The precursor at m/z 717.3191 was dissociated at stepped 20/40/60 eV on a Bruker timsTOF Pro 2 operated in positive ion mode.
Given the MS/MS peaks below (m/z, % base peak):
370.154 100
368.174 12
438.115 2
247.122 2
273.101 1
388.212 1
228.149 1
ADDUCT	[2M+Na]+
FORMULA	C18H22FN3O3
FRAGMENTS	370.154 C18H22FN3NaO3+
SMILES	CC(C)(CNC(=O)CNC(=O)NCc1ccco1)c1ccccc1F
